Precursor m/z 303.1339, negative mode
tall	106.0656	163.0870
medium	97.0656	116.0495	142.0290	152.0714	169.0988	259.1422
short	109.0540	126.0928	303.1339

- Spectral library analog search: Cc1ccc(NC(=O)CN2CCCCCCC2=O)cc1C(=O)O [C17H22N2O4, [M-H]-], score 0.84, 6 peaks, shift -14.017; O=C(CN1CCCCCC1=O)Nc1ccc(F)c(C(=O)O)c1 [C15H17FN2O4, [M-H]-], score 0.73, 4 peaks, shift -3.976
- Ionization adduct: [M-H]-
- What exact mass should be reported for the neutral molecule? 304.1423
- What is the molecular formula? C16H20N2O4
- Which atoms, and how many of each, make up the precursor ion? C16H19N2O4-
- What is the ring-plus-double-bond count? 8
- What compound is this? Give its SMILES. Cc1cc(NC(=O)CN2CCCCCC2=O)cc(C(=O)O)c1
- Instrument: Bruker timsTOF Pro 2
- Energy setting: 40 eV
- Collision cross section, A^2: 185.2
